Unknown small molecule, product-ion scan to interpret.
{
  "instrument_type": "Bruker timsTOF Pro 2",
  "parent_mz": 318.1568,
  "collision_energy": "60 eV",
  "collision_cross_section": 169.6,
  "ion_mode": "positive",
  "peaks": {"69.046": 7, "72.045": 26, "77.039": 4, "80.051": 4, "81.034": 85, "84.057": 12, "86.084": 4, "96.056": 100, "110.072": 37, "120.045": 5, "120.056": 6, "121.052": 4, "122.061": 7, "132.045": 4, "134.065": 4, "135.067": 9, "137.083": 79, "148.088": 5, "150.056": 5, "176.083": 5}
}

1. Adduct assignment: [M+H]+
2. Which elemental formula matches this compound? C15H19N5O3
3. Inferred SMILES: o1ccc(CC(=O)N2Cc3nnc(C)n3CC2C(=O)N(C)C)c1
